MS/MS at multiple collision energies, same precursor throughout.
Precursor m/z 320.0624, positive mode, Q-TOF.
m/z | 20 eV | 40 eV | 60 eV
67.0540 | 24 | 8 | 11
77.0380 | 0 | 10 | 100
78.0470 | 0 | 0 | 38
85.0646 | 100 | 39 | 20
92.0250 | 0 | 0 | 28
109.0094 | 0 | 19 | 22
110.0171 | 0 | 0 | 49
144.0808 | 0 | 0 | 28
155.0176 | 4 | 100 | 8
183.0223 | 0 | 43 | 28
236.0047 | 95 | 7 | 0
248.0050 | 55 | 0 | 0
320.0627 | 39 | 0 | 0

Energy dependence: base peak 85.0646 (C5H9O+) at low CE -> 77.0380 (C6H5+) at high CE.
How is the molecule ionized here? [M+H]+
MS2 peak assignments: 248.0050 C8H10NO4S2+; 236.0047 C7H10NO4S2+; 110.0171 C6H6S+; 109.0094 C6H5S+; 85.0646 C5H9O+; 78.0470 C6H6+; 77.0380 C6H5+; 67.0540 C5H7+
Write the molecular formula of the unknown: C12H17NO5S2
Give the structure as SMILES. CS(=O)(=O)c1ccc(S(=O)(=O)NCC2CCCO2)cc1
Name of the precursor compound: 4-methanesulfonyl-N-[(oxolan-2-yl)methyl]benzene-1-sulfonamide
